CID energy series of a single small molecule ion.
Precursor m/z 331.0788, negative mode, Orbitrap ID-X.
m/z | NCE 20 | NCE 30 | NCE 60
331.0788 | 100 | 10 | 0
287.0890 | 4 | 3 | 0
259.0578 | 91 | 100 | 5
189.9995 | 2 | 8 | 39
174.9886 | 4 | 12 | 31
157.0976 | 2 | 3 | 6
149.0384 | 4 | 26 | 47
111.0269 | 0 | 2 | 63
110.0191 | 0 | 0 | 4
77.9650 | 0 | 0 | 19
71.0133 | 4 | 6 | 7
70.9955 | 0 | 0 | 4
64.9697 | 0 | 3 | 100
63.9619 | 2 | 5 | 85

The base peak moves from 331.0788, C13H19N2O4S2-, at the lowest energy to 64.9697, HO2S-, at the highest.
ADDUCT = [M-H]-
FORMULA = C13H20N2O4S2
SMILES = Cc1cc(C)c(S(=O)(=O)N2CCN(CCC(=O)O)CC2)s1
